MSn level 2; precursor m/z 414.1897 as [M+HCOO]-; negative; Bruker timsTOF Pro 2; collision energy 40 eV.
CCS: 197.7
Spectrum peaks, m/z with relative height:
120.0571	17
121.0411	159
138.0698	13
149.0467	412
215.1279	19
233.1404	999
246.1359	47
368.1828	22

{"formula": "C18H23N7O2", "smiles": "o1nc(C2CCCCCN2C(=O)CCc2c[nH]cn2)nc1-c1cnn(C)c1"}
